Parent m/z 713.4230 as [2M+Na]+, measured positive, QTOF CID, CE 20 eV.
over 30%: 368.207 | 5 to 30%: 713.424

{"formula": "C18H27N5O2", "precursor_ion": "C36H54N10NaO4+"}
